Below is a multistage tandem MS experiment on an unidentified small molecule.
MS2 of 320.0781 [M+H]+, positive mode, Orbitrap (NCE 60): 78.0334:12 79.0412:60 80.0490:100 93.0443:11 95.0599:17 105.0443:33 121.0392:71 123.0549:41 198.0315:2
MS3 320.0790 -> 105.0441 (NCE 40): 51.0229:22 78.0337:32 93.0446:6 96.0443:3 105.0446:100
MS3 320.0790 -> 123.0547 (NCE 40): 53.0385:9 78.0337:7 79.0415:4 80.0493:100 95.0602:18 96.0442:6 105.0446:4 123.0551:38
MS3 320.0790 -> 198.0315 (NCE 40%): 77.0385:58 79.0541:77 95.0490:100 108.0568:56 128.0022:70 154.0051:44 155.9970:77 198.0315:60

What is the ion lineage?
C15H15ClN3O3+ -(C9H10ClNO3)-> C6H5N2+
C15H15ClN3O3+ -(C9H8ClNO2)-> C6H7N2O+
C15H15ClN3O3+ -(C6H6N2O)-> C9H9ClNO2+
{"formula": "C15H14ClN3O3", "smiles": "COc1cc(Cl)c(C=NNC(=O)c2ccncc2)cc1OC"}
